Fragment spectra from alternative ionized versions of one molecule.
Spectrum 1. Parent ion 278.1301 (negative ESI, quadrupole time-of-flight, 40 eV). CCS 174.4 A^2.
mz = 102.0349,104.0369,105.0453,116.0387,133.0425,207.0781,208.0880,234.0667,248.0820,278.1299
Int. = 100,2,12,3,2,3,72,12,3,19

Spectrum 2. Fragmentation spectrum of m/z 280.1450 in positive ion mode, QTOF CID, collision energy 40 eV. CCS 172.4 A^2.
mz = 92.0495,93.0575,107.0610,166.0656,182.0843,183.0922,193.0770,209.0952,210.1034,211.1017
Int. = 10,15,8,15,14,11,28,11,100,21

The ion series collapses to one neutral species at 279.1374 from 278.1301 as [M-H]-, 279.1377 from 280.1450 as [M+H]+.
{"formula": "C17H17N3O", "fragments": "from the [M-H]- precursor, 248.0820 C15H10N3O-, 234.0667 C14H8N3O-, 208.0880 C13H10N3-, 116.0387 C7H4N2-, 102.0349 C7H4N-", "smiles": "CCCC(=O)Nc1ccc(-n2ncc3ccccc32)cc1"}
